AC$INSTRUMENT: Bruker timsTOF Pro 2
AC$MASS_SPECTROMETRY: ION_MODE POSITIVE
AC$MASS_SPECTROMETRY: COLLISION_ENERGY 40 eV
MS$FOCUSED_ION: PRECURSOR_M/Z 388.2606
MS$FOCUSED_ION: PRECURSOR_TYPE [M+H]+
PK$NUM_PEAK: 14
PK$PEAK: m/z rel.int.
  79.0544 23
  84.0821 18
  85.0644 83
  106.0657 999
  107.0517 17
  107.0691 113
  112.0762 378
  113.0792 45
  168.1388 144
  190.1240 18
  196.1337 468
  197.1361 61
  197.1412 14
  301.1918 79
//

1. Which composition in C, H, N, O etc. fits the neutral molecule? C22H33N3O3
2. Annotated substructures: amide; tertiary amine; benzene ring; piperidine; morpholine
3. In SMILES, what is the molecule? CC(C)(C)C(=O)N1CCC(C(=O)Nc2ccc(CN3CCOCC3)cc2)CC1
